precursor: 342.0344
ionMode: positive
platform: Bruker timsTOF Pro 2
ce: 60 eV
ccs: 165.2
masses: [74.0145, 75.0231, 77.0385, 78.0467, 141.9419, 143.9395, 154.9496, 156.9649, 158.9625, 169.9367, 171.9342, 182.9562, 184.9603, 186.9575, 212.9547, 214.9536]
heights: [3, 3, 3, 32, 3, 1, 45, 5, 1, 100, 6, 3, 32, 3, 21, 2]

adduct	[M+H]+
formula	C14H16BrNO4
precursor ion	C14H17BrNO4+
smiles	COc1ccc(Br)c(C(=O)N2CCC(C)(C(=O)O)C2)c1
name	1-(2-bromo-5-methoxybenzoyl)-3-methylpyrrolidine-3-carboxylic acid
